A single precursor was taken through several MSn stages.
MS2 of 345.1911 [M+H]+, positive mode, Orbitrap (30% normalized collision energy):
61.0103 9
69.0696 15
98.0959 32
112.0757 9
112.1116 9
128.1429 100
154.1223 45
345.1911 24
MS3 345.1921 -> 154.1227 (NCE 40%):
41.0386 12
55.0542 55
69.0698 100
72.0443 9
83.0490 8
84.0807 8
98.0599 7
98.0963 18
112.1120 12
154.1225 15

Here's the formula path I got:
C18H25N4O3+ -(C9H9N3O2)-> C9H16NO+
{"formula": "C18H24N4O3", "smiles": "CC1CCN(C(=O)Nc2ccc(C3=NNC(=O)CO3)cc2)CC1(C)C"}
